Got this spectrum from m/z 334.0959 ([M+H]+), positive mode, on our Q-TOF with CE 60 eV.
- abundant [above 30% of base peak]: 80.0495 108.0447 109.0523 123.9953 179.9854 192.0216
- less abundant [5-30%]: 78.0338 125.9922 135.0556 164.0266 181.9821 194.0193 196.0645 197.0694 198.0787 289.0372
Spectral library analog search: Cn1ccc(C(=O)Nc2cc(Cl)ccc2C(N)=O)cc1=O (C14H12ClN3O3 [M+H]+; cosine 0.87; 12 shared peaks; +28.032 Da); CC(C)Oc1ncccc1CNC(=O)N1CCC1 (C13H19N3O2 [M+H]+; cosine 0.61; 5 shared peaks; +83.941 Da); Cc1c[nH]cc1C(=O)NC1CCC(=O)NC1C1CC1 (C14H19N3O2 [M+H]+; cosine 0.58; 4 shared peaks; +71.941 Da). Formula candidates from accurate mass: C16H16ClN3O3 (+1.8 ppm), C8H21Cl2N7OS (-5.7 ppm), C11H22ClFNO5P (-6.6 ppm), C11H18F3NO5S (+8.5 ppm), C12H17F5NO2P (-9.3 ppm); 75 CHNOPSFCl formulas within 10 ppm. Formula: C16H16ClN3O3. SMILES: CCNC(=O)c1cc(Cl)ccc1NC(=O)c1ccn(C)c(=O)c1.
